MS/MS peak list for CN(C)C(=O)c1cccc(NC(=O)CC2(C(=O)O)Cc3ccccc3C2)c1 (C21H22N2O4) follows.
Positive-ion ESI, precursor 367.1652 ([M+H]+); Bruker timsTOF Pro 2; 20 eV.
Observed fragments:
- 30-100%: 165.103 [C9H13N2O+], 321.161 [C20H21N2O2+], 349.155 [C21H21N2O3+]
- 5-30%: 276.102 [C18H14NO2+], 367.167 [C21H23N2O4+]
- 0-5%: 129.071 [C10H9+], 175.076 [C11H11O2+], 322.107 [C19H16NO4+]
Collision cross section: 195.0
